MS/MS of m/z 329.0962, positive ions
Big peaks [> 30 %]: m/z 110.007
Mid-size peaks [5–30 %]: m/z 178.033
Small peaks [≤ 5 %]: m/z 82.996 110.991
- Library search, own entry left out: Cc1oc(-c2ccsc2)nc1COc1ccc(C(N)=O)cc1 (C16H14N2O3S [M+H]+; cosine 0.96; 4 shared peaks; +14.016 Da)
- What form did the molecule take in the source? [M+H]+
- Which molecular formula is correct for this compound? C17H16N2O3S
- Molecular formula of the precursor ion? C17H17N2O3S+
- Peak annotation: 178.033 C9H8NOS+
- Which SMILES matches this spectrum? CC(=O)Nc1ccccc1OCc1nc(-c2ccsc2)oc1C
- Instrument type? Bruker timsTOF Pro 2
- Which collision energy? 60 eV
- CCS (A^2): 171.7
